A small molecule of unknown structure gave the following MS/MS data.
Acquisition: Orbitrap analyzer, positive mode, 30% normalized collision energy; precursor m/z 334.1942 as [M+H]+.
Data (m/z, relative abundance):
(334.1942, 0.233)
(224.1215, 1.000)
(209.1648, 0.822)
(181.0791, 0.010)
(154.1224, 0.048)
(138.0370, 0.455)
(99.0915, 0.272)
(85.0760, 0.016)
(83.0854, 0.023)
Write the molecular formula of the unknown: C18H27N3OS. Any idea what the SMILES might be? O=C(CC1CCCC1)N1CCN(Cc2nc(C3CC3)cs2)CC1.
